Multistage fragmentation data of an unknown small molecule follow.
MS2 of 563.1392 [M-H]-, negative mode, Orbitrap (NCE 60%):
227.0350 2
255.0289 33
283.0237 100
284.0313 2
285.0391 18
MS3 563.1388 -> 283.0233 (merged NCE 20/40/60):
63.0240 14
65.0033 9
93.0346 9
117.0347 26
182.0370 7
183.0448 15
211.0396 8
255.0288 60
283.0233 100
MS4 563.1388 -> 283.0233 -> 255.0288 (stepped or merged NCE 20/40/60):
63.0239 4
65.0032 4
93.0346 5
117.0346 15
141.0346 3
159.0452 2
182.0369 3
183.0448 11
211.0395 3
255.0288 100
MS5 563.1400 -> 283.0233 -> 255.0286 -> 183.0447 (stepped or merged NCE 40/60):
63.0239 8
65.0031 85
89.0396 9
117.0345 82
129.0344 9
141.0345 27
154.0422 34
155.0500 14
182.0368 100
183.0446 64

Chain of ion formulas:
C26H27O14- -(C11H20O8)-> C15H7O6- -(CO)-> C14H7O5-
Question: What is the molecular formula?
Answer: C26H28O14
Question: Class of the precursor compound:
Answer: Flavonoids / Flavonoid glycosides
Question: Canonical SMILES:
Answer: CC1OC(Oc2cc(O)c3c(=O)c(OC4OCC(O)C(O)C4O)c(-c4ccc(O)cc4)oc3c2)C(O)C(O)C1O
Question: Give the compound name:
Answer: Kaenpferol 3-xyloside 7-rhamnoside
Question: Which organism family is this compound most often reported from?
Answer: Fabaceae
